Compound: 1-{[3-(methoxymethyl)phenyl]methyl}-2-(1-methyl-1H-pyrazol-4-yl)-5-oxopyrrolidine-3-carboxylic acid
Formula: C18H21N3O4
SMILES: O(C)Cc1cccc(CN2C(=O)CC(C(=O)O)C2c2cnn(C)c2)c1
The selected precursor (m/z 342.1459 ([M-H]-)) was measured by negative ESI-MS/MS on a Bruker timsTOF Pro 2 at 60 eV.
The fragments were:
{"peak_list": {"78.034": 9, "79.041": 3, "90.037": 4, "91.030": 4, "94.066": 35, "99.008": 4, "105.046": 30, "106.054": 100, "116.050": 3, "135.053": 2, "252.111": 3}}
